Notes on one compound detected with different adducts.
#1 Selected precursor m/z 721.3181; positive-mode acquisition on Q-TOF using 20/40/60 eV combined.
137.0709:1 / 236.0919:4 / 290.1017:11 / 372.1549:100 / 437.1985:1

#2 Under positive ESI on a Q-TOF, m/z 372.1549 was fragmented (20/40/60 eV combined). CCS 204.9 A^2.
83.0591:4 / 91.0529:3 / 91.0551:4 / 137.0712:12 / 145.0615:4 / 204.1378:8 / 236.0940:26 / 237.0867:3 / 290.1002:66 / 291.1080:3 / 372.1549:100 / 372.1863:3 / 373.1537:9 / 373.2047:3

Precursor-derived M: 349.1644 from 721.3181 as [2M+Na]+; 349.1657 from 372.1549 as [M+Na]+.
1. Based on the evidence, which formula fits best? C18H19N7O
2. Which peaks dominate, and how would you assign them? from the [M+Na]+ precursor, 290.1002 C14H13N5NaO+, 236.0940 C13H10N5+
3. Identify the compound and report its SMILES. c1c(C)nn(-c2ccc(-c3noc(CCn4cc(C)cn4)n3)cn2)c1C
